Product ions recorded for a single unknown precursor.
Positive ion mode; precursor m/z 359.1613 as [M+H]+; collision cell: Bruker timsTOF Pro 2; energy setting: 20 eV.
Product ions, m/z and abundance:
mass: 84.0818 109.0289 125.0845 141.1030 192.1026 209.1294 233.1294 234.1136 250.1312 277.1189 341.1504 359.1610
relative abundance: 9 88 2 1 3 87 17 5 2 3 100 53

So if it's [M+H]+, the molecule itself is 359.1613 - 1.0073 = 358.1540 Da.
Elemental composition C19H22N2O5 (+3.2 ppm, RDBE 10), picked from 70 formulas within 10 ppm.
Top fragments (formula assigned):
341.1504 C19H21N2O4+, loss of water (H2O)
234.1136 C13H16NO3+, loss of C6H7NO2
233.1294 C13H17N2O2+, loss of C6H6O3
209.1294 C11H17N2O2+, loss of C8H6O3
192.1026 C11H14NO2+, loss of C8H9NO3
109.0289 C6H5O2+, loss of C13H18N2O3
84.0818 C5H10N+, loss of C14H13NO5; tetrahydropyridinium (piperidine type)
Structural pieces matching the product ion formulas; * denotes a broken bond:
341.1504 *c1ccccc1OCC(=O)N1CCC(NC(=O)c2ccoc2C)CC1
234.1136 *C1CCN(C(=O)COc2ccccc2O)CC1
233.1294 *NC1CCN(C(=O)COc2ccccc2*)CC1
209.1294 *N1CCC(NC(=O)c2ccoc2C)CC1
The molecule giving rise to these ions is Cc1occc1C(=O)NC1CCN(C(=O)COc2ccccc2O)CC1 (C19H22N2O5).
